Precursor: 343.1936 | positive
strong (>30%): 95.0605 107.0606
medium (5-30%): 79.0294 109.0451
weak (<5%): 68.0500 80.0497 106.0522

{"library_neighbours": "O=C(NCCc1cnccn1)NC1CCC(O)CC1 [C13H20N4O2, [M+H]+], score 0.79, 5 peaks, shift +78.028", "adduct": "[M+H]+", "candidate_formulas": "C19H23FN4O (+2.1 ppm), C15H31FO5S (-3.8 ppm), C22H22N4 (+5.5 ppm), C12H28FN4O4P (+9.1 ppm); 42 CHNOPSFCl formulas within 10 ppm", "formula": "C19H23FN4O", "precursor_ion": "C19H24FN4O+", "fragments": "109.0451 C7H6F+; 107.0606 C6H7N2+; 95.0605 C5H7N2+; 80.0497 C5H6N+; 79.0294 C4H3N2+", "diagnostic_ions": "109.0451 = fluorobenzyl", "groups": "urea, benzene ring, aryl fluoride", "smiles": "CN(CCc1cnccn1)C(=O)NC1CCC(c2cccc(F)c2)C1", "instrument": "Bruker timsTOF Pro 2", "collision_energy": "60 eV", "ccs": "189.9"}
